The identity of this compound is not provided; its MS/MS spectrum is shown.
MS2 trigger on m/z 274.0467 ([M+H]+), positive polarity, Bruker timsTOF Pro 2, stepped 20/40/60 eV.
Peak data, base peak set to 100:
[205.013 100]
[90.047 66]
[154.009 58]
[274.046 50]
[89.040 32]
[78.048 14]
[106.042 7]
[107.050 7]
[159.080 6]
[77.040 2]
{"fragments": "205.013 C8H7F2O2S+; 159.080 C9H9N3+", "formula": "C10H9F2N3O2S", "groups": "benzene ring", "smiles": "O=S(=O)(c1ccc(Cn2ccnn2)cc1)C(F)F"}
